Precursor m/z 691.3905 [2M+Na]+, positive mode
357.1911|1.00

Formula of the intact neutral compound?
C17H26N4O3
MS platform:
Bruker timsTOF Pro 2
CE:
40 eV
CCS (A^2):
272.0
